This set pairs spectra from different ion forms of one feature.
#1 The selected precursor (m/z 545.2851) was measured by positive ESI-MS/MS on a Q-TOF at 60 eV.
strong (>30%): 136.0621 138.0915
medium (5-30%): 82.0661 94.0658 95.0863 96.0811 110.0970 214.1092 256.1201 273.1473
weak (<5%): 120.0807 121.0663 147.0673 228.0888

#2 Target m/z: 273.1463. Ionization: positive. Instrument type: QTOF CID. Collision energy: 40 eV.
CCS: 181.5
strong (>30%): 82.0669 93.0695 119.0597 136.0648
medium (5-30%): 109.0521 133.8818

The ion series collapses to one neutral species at 272.1389 from 545.2851 as [2M+H]+, 272.1390 from 273.1463 as [M+H]+.
Deduce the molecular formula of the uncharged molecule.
C13H16N6O
Can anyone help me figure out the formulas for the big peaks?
from the [M+H]+ precursor, 136.0648 C7H8N2O+; 119.0597 C7H7N2+; 93.0695 C7H9+; 82.0669 C5H8N+
Tentative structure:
O=C1CCC(Nc2nccn3cnnc23)C2(CCC2)N1
